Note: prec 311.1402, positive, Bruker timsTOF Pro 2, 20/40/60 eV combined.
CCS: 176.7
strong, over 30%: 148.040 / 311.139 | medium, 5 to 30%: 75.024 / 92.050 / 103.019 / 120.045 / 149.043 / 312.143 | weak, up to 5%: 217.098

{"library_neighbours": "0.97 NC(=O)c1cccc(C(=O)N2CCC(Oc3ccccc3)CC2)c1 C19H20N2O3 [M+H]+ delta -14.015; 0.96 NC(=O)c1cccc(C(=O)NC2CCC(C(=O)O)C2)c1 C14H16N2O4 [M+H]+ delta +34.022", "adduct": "[M+H]+", "neutral_mass": "310.1317", "formula": "C18H18N2O3", "name": "3-(3-phenoxypyrrolidine-1-carbonyl)benzamide", "smiles": "NC(=O)c1cccc(C(=O)N2CCC(Oc3ccccc3)C2)c1"}
